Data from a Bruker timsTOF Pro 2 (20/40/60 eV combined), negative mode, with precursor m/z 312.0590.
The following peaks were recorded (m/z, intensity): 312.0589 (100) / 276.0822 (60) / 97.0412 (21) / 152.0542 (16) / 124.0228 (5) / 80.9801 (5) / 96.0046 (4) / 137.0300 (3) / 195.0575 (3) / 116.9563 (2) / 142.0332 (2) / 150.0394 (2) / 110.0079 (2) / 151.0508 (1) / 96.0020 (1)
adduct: [M-H]-
fragments: 276.0822 C13H14N3O2S-; 152.0542 C8H10NS-; 97.0412 C4H5N2O-
neutral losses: ClH (hydrogen chloride) to 276.0822
formula: C13H16ClN3O2S
smiles: Cc1cc(NC(=O)C(C)N(C)Cc2ccc(Cl)s2)on1
